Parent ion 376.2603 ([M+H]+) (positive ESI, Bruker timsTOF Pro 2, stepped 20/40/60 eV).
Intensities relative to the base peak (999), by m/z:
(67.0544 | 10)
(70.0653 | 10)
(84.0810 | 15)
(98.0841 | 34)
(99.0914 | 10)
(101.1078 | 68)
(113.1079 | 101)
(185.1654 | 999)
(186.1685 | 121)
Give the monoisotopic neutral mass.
375.2522
Precursor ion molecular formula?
C21H34N3O3+
Annotate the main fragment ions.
185.1654 C10H21N2O+; 113.1079 C6H13N2+; 101.1078 C5H13N2+
Fragment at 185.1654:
C10H21N2O+
Proposed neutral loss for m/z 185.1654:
C11H13NO2
Which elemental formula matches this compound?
C21H33N3O3
Determine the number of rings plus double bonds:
7
Which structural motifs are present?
phenol, tertiary amine, urea, benzene ring, piperazine
What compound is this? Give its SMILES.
c1(O)c(C)cc(CCNC(=O)N2CCN(C3CCOCC3)CC2C)cc1C
